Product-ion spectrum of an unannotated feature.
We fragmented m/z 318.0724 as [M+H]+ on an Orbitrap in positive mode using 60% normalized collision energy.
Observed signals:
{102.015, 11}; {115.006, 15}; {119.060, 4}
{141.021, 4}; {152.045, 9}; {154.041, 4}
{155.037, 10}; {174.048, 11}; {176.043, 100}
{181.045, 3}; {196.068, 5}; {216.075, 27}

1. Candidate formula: C12H11ClF3N5
2. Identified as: 4-{3-[(4-chloro-1H-pyrazol-1-yl)methyl]azetidin-1-yl}-6-(trifluoromethyl)pyrimidine
3. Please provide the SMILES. FC(F)(F)c1cc(N2CC(Cn3cc(Cl)cn3)C2)ncn1
